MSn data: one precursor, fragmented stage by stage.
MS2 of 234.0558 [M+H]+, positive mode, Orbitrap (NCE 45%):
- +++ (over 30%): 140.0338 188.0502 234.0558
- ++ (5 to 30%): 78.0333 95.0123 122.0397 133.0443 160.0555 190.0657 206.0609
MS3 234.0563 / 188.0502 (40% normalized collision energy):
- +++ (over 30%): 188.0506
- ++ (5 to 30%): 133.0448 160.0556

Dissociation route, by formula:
C12H9FNO3+, minus CH2O2 gives C11H7FNO+
Q: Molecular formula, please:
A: C12H8FNO3
Q: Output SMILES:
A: O=C(O)c1ccc(=O)n(-c2ccc(F)cc2)c1
